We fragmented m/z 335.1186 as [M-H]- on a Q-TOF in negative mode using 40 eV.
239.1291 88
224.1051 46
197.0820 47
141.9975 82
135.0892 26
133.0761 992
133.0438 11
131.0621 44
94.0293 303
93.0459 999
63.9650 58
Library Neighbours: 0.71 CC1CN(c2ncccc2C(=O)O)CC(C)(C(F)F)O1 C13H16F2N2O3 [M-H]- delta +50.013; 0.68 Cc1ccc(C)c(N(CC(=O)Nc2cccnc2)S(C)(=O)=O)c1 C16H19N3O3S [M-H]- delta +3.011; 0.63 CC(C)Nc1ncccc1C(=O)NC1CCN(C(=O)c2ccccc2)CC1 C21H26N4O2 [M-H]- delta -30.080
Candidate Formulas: C15H20N4O3S (+0.8 ppm), C12H21FN4O4S (-2.6 ppm), C10H21ClN8OS (+3.3 ppm), C16H21N2O4P (+5.9 ppm), C13H17FN8S (-6.6 ppm); 65 CHNOPSFCl formulas within 10 ppm
Formula: C15H20N4O3S
Precursor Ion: C15H19N4O3S-
Rdbe: 8
Smiles: COC1CC(c2nc(C)c(C)[nH]2)N(S(=O)(=O)c2ccccn2)C1
Name: 2-{[(2S,4R)-2-(4,5-dimethyl-1H-imidazol-2-yl)-4-methoxypyrrolidin-1-yl]sulfonyl}pyridine
